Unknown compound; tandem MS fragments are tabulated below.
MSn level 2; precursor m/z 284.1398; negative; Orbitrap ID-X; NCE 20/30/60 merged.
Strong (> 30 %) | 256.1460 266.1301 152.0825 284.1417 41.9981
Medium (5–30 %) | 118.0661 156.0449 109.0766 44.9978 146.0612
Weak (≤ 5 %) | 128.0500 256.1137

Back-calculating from [M-H]-, 284.1398 + 1.0073 yields a neutral mass of 285.1471 Da.
Of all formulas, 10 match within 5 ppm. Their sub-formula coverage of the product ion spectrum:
C16H19N3O2 -2.3 ppm, 99%
C7H21FN7O2P -2.7 ppm, 82%
C8H21ClFN7O -3.3 ppm, 67%
Fragment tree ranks C16H19N3O2 first (-2.3 ppm, RDBE 9).
Subformula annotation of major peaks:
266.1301 C16H16N3O-, loss of water (H2O)
256.1460 C15H18N3O-, loss of carbon monoxide (CO)
156.0449 C10H6NO-, loss of C6H12N2O
152.0825 C7H10N3O-, loss of C9H8O
118.0661 C8H8N-, loss of C8H10N2O2
109.0766 C6H9N2-, loss of C10H9NO2
41.9981 CNO-, loss of C15H18N2O; cyanate
Substructure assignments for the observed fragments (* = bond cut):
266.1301 *C1Cc2ccccc2C1NC(=O)c1cn(C)nc1CC
256.1460 *Cc1ccccc1C(*)NC(=O)c1cn(C)nc1CC
156.0449 *C(=O)NC1c2ccccc2CC1*
152.0825 *NC(=O)c1cn(C)nc1CC
Hence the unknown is CCc1nn(C)cc1C(=O)NC1c2ccccc2CC1O, corresponding to C16H19N3O2.
Stereochemistry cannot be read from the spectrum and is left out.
